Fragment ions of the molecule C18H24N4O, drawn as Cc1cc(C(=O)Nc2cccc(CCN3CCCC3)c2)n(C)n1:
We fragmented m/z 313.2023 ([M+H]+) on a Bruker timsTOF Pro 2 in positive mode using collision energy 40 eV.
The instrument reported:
- +++ [above 30% of base peak]: 84.081
- ++ [5-30%]: 97.076, 123.056, 128.050, 146.061, 242.129
- + [below 5%]: 118.065, 313.203
Ion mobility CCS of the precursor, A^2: 177.5
